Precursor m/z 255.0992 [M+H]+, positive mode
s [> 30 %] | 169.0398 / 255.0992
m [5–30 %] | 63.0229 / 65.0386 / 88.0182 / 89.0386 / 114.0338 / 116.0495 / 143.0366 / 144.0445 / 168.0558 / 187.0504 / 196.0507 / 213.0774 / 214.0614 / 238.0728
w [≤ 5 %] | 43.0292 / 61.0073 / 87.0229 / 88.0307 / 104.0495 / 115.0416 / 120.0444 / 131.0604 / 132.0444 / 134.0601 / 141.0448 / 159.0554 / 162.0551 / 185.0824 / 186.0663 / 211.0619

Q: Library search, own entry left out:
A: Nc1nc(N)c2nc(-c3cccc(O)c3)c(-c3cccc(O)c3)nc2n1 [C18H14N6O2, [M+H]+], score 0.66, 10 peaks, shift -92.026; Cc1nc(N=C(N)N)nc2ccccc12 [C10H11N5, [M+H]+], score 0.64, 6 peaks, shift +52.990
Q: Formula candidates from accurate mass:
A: C12H10N6O (+1.2 ppm), C8H15FN2O6 (+2.0 ppm), C11H23ClS2 (-4.1 ppm); 12 CHNOPSFCl formulas within 5 ppm
Q: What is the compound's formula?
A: C12H10N6O
Q: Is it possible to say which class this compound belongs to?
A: Organoheterocyclic compounds > Pteridines and derivatives
Q: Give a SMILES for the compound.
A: c1cc(O)cc(-c2cnc3nc(N)nc(N)c3n2)c1
Q: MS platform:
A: Orbitrap ID-X, MSn scans merged into one pseudo-MS2
Q: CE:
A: stepped or merged NCE 20/40/60
